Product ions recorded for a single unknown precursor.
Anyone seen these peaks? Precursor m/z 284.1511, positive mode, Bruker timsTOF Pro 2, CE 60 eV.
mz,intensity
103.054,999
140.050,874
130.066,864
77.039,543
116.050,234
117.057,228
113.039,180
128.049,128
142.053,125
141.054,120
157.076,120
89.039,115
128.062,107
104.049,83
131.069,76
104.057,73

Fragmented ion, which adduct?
[M+H]+
Empirical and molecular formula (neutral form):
C15H17N5O
Which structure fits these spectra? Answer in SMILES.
CCCc1nnc(NCc2c[nH]nc2-c2ccccc2)o1
